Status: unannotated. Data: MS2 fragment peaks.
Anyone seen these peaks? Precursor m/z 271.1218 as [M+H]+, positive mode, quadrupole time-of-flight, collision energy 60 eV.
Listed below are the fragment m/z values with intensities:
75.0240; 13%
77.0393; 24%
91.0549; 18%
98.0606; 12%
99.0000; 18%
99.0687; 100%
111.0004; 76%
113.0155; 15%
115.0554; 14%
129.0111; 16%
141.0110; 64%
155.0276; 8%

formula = C13H19ClN2O2
smiles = NCCCNC(=O)CCCOc1ccccc1Cl
